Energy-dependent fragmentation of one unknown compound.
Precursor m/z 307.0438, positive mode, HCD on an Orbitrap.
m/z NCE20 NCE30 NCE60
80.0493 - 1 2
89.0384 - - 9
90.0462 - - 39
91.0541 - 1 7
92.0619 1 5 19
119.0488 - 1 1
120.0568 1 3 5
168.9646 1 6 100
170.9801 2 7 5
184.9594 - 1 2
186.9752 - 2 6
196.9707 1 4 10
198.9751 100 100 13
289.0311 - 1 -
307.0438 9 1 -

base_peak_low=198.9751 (C8H8BrO+); base_peak_high=168.9646 (C7H6Br+)
Question: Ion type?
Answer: [M+H]+
Question: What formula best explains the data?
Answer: C14H15BrN2O
Question: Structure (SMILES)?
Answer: Brc1ccc(OC)c(CNCc2ccncc2)c1
